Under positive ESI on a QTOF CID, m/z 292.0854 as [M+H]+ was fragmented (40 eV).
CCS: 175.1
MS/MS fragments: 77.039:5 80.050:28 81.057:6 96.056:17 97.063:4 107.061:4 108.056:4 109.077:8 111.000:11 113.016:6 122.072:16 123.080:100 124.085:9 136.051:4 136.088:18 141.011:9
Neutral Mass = 291.0775
Precursor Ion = C14H15ClN3O2+
Fragments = 141.011 C7H6ClO+; 136.088 C7H10N3+; 122.072 C6H8N3+; 113.016 C6H6Cl+; 111.000 C6H4Cl+; 109.077 C6H9N2+; 96.056 C4H6N3+; 77.039 C6H5+
Diagnostic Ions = 77.039 = phenyl
Formula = C14H14ClN3O2
Rdbe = 9
Groups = amide; benzene ring; pyrazole; aryl chloride
Smiles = O=C(COc1ccc(Cl)cc1)Nc1cc(C2CC2)n[nH]1
